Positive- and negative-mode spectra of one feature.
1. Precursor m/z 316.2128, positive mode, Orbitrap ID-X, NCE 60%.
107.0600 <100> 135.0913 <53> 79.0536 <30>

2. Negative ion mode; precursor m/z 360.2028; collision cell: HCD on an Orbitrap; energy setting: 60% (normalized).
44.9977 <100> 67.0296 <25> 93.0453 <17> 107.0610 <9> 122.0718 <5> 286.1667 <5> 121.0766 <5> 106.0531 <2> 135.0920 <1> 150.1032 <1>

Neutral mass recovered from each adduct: 315.2055 from 316.2128 as [M+H]+, 315.2046 from 360.2028 as [M+HCOO]-.
Which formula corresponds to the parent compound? C17H25N5O. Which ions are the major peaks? from the [M+HCOO]- precursor, 286.1667 C15H20N5O-, 122.0718 C6H8N3-, 107.0610 C6H7N2-, 93.0453 C5H5N2-, 67.0296 C3H3N2-. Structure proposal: OC1CC(Cn2cccn2)CC1NCc1cc(C2CCC2)[nH]n1. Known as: rac-(1R,2R)-2-{[(5-cyclobutyl-1H-pyrazol-3-yl)methyl]amino}-4-[(1H-pyrazol-1-yl)methyl]cyclopentan-1-ol.
